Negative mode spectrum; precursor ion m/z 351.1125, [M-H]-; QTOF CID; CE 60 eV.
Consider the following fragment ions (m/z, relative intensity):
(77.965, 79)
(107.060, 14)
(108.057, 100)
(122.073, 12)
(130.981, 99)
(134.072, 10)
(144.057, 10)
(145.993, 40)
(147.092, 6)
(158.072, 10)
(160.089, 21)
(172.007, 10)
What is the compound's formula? C15H20N4O4S
SMILES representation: COC1CC(CNS(=O)(=O)c2ccco2)N(c2cc(C)ncn2)C1
Identify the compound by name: N-{[(2S,4S)-4-methoxy-1-(6-methylpyrimidin-4-yl)pyrrolidin-2-yl]methyl}furan-2-sulfonamide
